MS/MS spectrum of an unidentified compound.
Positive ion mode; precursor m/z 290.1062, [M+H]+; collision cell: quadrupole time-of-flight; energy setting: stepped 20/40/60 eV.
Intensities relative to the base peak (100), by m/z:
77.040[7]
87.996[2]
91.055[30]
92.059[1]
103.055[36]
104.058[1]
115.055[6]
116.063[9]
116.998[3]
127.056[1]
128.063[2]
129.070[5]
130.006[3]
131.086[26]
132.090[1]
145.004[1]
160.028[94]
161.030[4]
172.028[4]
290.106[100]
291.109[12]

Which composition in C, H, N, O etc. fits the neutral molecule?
C15H16ClN3O
Which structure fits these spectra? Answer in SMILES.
Cn1ncc(NCC2(c3ccccc3)CC2)c(Cl)c1=O
